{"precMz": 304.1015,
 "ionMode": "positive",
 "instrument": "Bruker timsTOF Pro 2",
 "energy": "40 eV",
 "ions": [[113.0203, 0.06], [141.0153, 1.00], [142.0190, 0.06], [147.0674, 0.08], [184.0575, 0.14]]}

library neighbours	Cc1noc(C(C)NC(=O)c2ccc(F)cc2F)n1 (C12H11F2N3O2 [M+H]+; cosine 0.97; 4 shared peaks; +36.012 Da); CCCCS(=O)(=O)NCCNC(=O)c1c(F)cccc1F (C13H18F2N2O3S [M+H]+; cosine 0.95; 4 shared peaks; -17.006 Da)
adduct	[M+H]+
formula	C14H11F2N5O
precursor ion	C14H12F2N5O+
smiles	N#Cc1nccnc1NCCNC(=O)c1c(F)cccc1F
